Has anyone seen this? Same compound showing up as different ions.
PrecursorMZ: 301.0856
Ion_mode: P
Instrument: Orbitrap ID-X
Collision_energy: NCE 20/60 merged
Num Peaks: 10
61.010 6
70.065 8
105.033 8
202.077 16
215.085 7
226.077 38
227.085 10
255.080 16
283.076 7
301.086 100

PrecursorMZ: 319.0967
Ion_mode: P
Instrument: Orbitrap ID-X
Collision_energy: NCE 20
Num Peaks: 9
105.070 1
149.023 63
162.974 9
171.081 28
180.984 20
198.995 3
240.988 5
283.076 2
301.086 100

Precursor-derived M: 318.0889 from 301.0856 as [M+H-H2O]+; 318.0894 from 319.0967 as [M+H]+.
{"formula": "C20H14O4", "fragments": "from the [M+H]+ precursor, 301.086 C20H13O3+, 171.081 C12H11O+, 149.023 C8H5O3+", "smiles": "O=C(O)c1ccccc1C(=O)c1ccc(O)c(-c2ccccc2)c1", "name": "Fendizoic acid"}
